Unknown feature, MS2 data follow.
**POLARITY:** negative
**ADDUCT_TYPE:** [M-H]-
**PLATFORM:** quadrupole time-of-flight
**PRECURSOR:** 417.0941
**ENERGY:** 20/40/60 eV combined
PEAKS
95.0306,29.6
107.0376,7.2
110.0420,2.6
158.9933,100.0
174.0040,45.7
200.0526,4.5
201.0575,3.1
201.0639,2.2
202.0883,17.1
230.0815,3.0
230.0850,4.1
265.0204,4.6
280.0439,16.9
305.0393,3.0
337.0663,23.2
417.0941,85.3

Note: [M-H]- assumed; M = 417.0941 + 1.0073 = 418.1014 Da.
251 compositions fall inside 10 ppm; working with C20H19FN2O5S (+3.6 ppm; RDBE 12).
Assign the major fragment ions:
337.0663 C15H14FN2O4S-, loss of C5H4O
230.0815 C13H12NO3-, loss of C7H6FNO2S
174.0040 C6H5FNO2S-, loss of C14H13NO3
158.9933 C6H4FO2S-, loss of C14H14N2O3
107.0376 C6H5NO-, loss of C14H13FNO4S
95.0306 C6H4F-, loss of C14H14N2O5S
Fragment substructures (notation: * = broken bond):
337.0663 *NC(=O)CN(c1ccccc1OC)S(=O)(=O)c1ccc(F)cc1
174.0040 *N(*)S(=O)(=O)c1ccc(F)cc1
158.9933 *S(=O)(=O)c1ccc(F)cc1
95.0306 *c1ccc(F)cc1
The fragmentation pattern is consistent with COc1ccccc1N(CC(=O)NCc1ccco1)S(=O)(=O)c1ccc(F)cc1, formula C20H19FN2O5S.
